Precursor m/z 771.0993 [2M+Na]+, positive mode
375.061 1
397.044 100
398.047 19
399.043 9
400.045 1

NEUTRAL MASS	374.0548
FORMULA	C15H13F3N2O4S
INSTRUMENT	Bruker timsTOF Pro 2
COLLISION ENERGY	20 eV
CCS	258.4
